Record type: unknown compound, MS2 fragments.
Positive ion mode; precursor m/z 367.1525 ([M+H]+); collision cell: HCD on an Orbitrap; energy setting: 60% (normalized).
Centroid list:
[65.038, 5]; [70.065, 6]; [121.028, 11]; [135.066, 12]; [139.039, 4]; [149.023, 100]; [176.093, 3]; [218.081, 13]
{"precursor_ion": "C18H19N6O3+", "fragments": "218.081 C12H12NO3+; 149.023 C8H5O3+; 135.066 C6H7N4+; 121.028 C7H5O2+; 70.065 C4H8N+", "formula": "C18H18N6O3", "smiles": "Cc1nnc2ccc(N3CCN(C(=O)c4ccc5c(c4)OCO5)CC3)nn12"}
